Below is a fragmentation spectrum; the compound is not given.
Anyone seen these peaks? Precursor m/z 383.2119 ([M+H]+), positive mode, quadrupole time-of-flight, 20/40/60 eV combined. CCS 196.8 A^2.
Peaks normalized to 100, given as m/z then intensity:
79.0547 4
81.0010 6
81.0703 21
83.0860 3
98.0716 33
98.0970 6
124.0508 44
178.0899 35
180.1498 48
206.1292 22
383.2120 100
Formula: C18H30N4O3S
Name: 3-(1-cyclohexyl-5-methyl-1H-pyrazol-3-yl)-1-[(1R,2R)-2-methanesulfonylcyclohexyl]urea
Smiles: Cc1cc(NC(=O)NC2CCCCC2S(C)(=O)=O)nn1C1CCCCC1
